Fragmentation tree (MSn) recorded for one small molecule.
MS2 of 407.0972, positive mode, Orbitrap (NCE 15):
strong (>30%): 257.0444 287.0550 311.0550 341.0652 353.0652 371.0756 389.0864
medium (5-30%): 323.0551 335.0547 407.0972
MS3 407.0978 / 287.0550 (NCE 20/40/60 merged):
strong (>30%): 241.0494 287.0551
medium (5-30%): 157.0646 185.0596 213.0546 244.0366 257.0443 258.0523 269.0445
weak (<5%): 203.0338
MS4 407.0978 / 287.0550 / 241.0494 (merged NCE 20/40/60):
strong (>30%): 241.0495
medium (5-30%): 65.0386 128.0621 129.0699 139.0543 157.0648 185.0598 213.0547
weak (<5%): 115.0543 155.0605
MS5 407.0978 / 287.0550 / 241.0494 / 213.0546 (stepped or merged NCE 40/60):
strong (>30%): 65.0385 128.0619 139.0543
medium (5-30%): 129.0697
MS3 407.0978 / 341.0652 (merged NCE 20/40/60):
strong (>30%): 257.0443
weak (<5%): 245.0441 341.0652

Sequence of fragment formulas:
C19H19O10+, minus C4H8O4 gives C15H11O6+, minus CH2O2 gives C14H9O4+, minus CO gives C13H9O3+
C19H19O10+, minus CH6O3 gives C18H13O7+
1. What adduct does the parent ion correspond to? [M+H]+
2. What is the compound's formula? C19H18O10
3. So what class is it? Organoheterocyclic compounds > Benzopyrans
4. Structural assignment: O=c1c2cc(O)ccc2oc2cc(O)c(C3OC(CO)C(O)C(O)C3O)c(O)c12
5. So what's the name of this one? Neolancerin
